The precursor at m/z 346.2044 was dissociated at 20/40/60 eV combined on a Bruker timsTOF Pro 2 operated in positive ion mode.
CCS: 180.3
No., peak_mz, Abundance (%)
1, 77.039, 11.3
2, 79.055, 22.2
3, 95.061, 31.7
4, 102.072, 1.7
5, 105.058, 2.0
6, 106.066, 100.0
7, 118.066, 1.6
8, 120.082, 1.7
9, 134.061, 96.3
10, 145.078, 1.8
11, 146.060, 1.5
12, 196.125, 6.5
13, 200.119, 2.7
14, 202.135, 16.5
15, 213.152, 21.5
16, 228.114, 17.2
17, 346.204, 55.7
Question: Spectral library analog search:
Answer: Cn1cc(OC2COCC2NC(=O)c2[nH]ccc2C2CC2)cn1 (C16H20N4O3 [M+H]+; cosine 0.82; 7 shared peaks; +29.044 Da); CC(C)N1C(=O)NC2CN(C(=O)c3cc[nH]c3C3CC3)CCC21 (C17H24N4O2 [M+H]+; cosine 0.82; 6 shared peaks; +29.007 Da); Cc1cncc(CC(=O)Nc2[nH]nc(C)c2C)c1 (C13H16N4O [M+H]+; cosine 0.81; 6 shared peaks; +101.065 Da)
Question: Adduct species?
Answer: [M+H]+
Question: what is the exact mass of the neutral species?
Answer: 345.1965
Question: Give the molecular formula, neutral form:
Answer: C18H24FN5O
Question: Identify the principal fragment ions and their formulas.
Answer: 228.114 C13H14N3O+, 213.152 C10H18FN4+, 134.061 C8H8NO+, 106.066 C7H8N+, 95.061 C5H7N2+
Question: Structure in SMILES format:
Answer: c1cc(C(=O)NCC2CC(F)CN2Cc2ccnn2C)c(C2CC2)[nH]1
